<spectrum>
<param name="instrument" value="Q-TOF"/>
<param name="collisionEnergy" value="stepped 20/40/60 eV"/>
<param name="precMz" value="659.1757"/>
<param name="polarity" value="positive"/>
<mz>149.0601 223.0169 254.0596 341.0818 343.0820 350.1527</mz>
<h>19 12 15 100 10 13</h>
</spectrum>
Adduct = [2M+Na]+
Formula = C17H18O4S
Fragments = 341.0818 C17H18NaO4S+, 149.0601 C9H9O2+
Smiles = O1CCOc2c(CS(=O)(=O)Cc3ccccc3C)cccc21
Name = 5-{[(2-methylphenyl)methanesulfonyl]methyl}-2,3-dihydro-1,4-benzodioxine
